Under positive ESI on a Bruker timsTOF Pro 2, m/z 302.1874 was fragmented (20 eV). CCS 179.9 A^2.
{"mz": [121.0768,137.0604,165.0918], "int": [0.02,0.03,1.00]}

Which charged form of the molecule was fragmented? [M+H]+. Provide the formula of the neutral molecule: C17H23N3O2. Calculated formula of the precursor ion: C17H24N3O2+. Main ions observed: 165.0918 C10H13O2+. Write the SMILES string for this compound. CCOc1cc(CNC2CCCc3cn[nH]c32)ccc1OC.
